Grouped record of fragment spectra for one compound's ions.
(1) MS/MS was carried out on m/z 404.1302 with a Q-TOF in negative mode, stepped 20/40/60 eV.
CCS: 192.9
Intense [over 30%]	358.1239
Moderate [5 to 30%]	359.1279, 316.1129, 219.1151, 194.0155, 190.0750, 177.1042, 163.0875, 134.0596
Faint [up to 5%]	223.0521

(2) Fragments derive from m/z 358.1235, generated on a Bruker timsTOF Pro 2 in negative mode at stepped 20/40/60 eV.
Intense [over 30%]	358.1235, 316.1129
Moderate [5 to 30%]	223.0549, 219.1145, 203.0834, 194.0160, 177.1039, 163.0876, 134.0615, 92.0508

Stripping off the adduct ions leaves 359.1320 from 404.1302 as [M+HCOO]-, 359.1308 from 358.1235 as [M-H]-.
Top-ranked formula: C18H21N3O3S
Product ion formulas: from the [M+HCOO]- precursor, 358.1239 C18H20N3O3S-, 316.1129 C16H18N3O2S-, 219.1151 C12H15N2O2-, 177.1042 C10H13N2O-, 134.0596 C8H8NO-
Candidate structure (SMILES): CCN(CC(=O)NCc1cccs1)C(=O)c1cccc(NC(C)=O)c1
Which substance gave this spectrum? 2-[1-(3-acetamidophenyl)-N-ethylformamido]-N-[(thiophen-2-yl)methyl]acetamide
